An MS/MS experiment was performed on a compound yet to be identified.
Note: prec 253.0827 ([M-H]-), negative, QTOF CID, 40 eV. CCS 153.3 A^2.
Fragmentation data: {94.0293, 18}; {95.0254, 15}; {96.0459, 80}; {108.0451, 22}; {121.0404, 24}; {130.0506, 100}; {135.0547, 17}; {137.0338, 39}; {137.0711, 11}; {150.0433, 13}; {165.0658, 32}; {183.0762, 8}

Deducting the [M-H]- adduct from the precursor gives 253.0827 + 1.0073 = 254.0900 Da.
Searched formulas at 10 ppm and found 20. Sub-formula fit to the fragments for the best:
C11H14N2O5 -1.2 ppm, 100%
C6H15ClN6O3 +2.2 ppm, 72%
C12H10N6O -6.4 ppm, 72%
C9H13F3N2O3 +8.5 ppm, 77%
In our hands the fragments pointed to C11H14N2O5: -1.2 ppm, RDBE 6.
Going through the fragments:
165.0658 C8H9N2O2-, loss of C3H4O3
137.0338 C6H5N2O2-, loss of C5H8O3
130.0506 C5H8NO3-, loss of C6H5NO2
121.0404 C6H5N2O-, loss of C5H8O4
108.0451 C6H6NO-, loss of C5H7NO4
96.0459 C5H6NO-, loss of C6H7NO4
94.0293 C5H4NO-, loss of C6H9NO4
Structural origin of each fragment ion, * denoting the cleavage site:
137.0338 *N(*)C(=O)c1ncoc1CC
130.0506 *N1CCOC(C(=O)O)C1
96.0459 *c1ncoc1CC
94.0293 *c1ncoc1CC
Compound: 4-(5-ethyl-1,3-oxazole-4-carbonyl)morpholine-2-carboxylic acid. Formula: C11H14N2O5. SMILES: C1(C(=O)O)CN(C(=O)c2ncoc2CC)CCO1.
